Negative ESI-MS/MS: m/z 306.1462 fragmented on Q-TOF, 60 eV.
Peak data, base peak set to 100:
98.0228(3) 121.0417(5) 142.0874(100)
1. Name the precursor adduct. [M-H]-
2. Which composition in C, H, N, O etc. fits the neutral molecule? C15H21N3O4
3. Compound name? 1-[3-(3-cyclopropyl-1,2,4-oxadiazol-5-yl)propanamido]cyclohexane-1-carboxylic acid
4. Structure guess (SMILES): O=C(CCc1nc(C2CC2)no1)NC1(C(=O)O)CCCCC1
